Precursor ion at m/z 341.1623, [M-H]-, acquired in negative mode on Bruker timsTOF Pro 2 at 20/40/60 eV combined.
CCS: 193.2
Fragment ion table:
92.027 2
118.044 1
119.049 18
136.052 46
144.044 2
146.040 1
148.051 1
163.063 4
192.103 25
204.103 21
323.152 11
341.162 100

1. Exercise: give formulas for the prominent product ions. 323.152 C18H19N4O2-; 204.103 C12H14NO2-; 192.103 C11H14NO2-; 163.063 C7H7N4O-; 136.052 C6H6N3O-; 119.049 C8H7O-
2. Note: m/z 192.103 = C11H14NO2-
3. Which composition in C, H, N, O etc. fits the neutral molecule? C18H22N4O3
4. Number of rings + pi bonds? 10
5. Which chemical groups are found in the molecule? amide, benzene ring
6. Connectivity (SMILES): c1cc(OCC)ccc1CC(CNC(=O)c1cnc(C)cn1)C(N)=O
